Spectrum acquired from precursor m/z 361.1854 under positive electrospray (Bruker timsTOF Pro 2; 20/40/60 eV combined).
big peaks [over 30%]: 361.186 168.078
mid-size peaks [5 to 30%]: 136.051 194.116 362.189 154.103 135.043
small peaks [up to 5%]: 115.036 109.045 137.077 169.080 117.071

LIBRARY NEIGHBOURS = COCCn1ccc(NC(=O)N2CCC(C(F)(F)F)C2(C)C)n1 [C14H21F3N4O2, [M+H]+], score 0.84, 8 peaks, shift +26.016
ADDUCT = [M+H]+
FORMULA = C16H23F3N4O2
FRAGMENTS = 194.116 C9H15F3N+; 168.078 C7H10N3O2+; 109.045 C7H6F+
SMILES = C12(CCC1)CN(C(=O)Nc1ccn(CCOC)n1)CCC2C(F)(F)F
NAME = N-[1-(2-methoxyethyl)-1H-pyrazol-3-yl]-9-(trifluoromethyl)-6-azaspiro[3.5]nonane-6-carboxamide
